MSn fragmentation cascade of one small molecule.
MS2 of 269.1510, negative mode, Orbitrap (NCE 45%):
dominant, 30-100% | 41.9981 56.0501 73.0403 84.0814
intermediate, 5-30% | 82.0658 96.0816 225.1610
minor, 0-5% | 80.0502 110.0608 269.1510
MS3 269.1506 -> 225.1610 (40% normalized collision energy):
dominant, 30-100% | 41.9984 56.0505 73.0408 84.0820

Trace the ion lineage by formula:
C13H21N2O4- -(CO2)-> C12H21N2O2-
{"adduct": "[M-H]-", "formula": "C13H22N2O4", "smiles": "CN(C(=O)N1CCCC(C(=O)O)C1)C1CCOCC1"}
